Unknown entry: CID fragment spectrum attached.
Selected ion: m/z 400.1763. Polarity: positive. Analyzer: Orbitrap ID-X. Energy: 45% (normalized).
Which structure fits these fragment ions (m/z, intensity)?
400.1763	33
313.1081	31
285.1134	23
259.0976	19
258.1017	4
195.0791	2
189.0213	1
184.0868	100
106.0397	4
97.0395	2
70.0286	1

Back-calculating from [M+H]+, 400.1763 - 1.0073 yields a neutral mass of 399.1690 Da.
Formula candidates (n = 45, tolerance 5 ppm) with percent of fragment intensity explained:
C15H25N7O4S +0.4 ppm, 99%
C23H21N5O2 -1.3 ppm, 100%
C14H23FN9O2P -1.5 ppm, 100%
C10H25F4N7O3S +3.6 ppm, 92%
C16H26FN7S2 +3.8 ppm, 85%
Result: C23H21N5O2 (-1.3 ppm, RDBE 16). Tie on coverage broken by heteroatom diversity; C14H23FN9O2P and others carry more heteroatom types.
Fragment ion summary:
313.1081 C19H13N4O+, loss of morpholine (C4H9NO)
285.1134 C18H13N4+, loss of C5H9NO2
Interpreted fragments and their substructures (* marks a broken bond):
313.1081 *C(=O)c1cccc(Nc2c(-c3ccccc3)nc3cnccn23)c1
285.1134 *c1cccc(Nc2c(-c3ccccc3)nc3cnccn23)c1
Taken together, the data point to N-[3-(MORPHOLINE-4-CARBONYL)PHENYL]-2-PHENYLIMIDAZO[1,2-A]PYRAZIN-3-AMINE (C23H21N5O2; c1nccn2c(Nc3cccc(C(=O)N4CCOCC4)c3)c(-c3ccccc3)nc12).
